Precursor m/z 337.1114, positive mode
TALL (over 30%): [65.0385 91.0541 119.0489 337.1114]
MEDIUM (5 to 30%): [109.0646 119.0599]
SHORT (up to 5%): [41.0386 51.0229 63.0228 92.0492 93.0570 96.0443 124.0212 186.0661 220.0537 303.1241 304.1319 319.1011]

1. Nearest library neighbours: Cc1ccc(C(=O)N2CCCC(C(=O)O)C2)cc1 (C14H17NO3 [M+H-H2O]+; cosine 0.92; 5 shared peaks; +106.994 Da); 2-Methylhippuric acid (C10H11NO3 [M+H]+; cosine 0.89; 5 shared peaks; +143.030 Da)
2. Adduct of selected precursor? [M+H]+
3. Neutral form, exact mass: 336.1045
4. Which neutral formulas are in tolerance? C18H16N4OS (-1.1 ppm), C12H15F3N4O4 (-1.2 ppm), C15H22F2O2S2 (+3.6 ppm); 38 CHNOPSFCl formulas within 5 ppm
5. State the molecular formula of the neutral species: C18H16N4OS
6. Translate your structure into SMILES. Cc1ccc(C(=O)Nc2ccc(SCc3cccnc3)nn2)cc1
7. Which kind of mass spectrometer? Orbitrap ID-X, MSn scans merged into one pseudo-MS2
8. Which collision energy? stepped or merged NCE 15/20/30/40/60
